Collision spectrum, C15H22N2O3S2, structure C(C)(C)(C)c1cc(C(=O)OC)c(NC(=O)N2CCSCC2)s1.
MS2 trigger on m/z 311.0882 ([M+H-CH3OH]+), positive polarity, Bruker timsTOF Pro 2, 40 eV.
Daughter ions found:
strong (>30%): 208.043
medium (5-30%): 165.024 130.032 210.039
weak (<5%): 87.026
